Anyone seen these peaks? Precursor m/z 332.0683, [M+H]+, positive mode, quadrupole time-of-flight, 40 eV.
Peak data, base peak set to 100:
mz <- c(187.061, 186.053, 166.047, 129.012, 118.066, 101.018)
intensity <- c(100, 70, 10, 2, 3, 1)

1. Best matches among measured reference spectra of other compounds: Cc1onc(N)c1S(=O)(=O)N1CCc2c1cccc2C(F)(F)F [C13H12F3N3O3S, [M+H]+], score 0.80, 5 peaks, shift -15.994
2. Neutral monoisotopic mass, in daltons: 331.0602
3. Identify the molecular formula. C13H12F3N3O2S
4. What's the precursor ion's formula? C13H13F3N3O2S+
5. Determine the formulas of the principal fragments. 186.053 C9H7F3N+
6. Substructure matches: aniline nitrogen, sulfonamide, benzene ring, imidazole, trifluoromethyl
7. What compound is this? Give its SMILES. Cn1cnc(S(=O)(=O)N2CCc3c2cccc3C(F)(F)F)c1
